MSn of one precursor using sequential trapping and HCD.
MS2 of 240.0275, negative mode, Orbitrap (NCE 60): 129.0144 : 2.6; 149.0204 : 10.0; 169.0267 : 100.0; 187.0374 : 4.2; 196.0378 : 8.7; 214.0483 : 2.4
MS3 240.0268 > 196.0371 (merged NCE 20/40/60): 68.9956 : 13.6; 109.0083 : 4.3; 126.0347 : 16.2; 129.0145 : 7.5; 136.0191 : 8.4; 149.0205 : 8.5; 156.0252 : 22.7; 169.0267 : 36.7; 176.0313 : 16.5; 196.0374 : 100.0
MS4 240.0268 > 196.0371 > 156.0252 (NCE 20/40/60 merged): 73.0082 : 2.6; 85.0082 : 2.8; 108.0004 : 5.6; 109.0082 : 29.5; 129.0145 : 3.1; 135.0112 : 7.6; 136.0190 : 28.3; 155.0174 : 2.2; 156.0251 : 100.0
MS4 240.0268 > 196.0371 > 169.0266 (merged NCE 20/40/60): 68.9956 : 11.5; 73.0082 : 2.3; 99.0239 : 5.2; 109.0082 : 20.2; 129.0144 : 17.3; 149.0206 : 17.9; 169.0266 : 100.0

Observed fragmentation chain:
C11H5F3NO2- -(CO2)-> C10H5F3N- -(F2H2)-> C10H3FN-
C11H5F3NO2- -(CO2)-> C10H5F3N- -(CHN)-> C9H4F3-
Question: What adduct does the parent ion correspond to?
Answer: [M-H]-
Question: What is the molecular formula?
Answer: C11H6F3NO2
Question: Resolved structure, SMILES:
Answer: c1ncc(C(=O)O)c2cccc(C(F)(F)F)c12
